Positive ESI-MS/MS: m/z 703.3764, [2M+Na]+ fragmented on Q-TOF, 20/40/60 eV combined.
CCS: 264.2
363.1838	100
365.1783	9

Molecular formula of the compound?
C16H28N4O2S
Compute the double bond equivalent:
5
